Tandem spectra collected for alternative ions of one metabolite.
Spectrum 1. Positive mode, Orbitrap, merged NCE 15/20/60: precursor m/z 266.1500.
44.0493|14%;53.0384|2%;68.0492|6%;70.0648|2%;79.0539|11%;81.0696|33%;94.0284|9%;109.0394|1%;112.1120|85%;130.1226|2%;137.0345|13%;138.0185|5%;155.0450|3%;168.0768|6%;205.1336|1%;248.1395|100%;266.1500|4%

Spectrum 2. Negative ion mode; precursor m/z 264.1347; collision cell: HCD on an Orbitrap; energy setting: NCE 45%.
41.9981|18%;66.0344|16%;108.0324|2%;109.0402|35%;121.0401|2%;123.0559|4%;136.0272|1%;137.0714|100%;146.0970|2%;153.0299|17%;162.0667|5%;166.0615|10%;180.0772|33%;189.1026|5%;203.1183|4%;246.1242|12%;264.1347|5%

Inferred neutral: 265.1427 from 266.1500 as [M+H]+, 265.1420 from 264.1347 as [M-H]-
Molecular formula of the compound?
C13H19N3O3
Peak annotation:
from the [M-H]- precursor, 180.0772 C8H10N3O2-, 137.0714 C7H9N2O-, 109.0402 C5H5N2O-, 66.0344 C4H4N-, 41.9981 CNO-
SMILES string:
CN(CC1(O)CCCC1)C(=O)c1cc(C(N)=O)c[nH]1
